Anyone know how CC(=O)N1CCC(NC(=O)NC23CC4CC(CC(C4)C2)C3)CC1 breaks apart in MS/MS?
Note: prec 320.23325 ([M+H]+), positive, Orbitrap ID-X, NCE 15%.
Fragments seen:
143.11772 100, 135.11670 30, 320.23410 3, 126.09117 3
